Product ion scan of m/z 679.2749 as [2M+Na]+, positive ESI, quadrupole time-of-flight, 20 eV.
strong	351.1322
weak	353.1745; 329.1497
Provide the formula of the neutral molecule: C18H20N2O4
Major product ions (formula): 351.1322 C18H20N2NaO4+
